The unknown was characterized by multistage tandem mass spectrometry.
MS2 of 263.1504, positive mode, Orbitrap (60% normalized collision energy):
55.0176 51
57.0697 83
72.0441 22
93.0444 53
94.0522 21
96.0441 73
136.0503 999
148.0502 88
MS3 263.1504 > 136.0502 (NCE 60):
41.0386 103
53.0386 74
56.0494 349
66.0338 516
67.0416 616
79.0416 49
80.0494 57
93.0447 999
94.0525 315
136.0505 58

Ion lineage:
C13H19N4O2+ -(C7H13NO)-> C6H6N3O+
ADDUCT: [M+H]+
FORMULA: C13H18N4O2
SMILES: CC(C)(C)NC(=O)CCn1nc2ccccn2c1=O
